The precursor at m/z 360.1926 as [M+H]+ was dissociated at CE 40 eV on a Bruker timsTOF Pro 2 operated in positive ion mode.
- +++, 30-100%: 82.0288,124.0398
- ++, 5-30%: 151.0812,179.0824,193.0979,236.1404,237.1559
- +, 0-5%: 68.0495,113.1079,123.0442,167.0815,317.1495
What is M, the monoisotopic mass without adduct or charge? 359.1845. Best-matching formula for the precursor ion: C19H26N3O4+. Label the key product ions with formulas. 193.0979 C10H13N2O2+; 124.0398 C6H6NO2+; 82.0288 C4H4NO+. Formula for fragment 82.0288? C4H4NO+. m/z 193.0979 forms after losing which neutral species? C9H13NO2. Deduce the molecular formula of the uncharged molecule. C19H25N3O4. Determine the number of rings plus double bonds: 9. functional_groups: amide, methoxy, tertiary amine, benzene ring, piperazine. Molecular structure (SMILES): COc1ccc(OCCN2CCN(C(=O)c3c(C)noc3C)CC2)cc1.
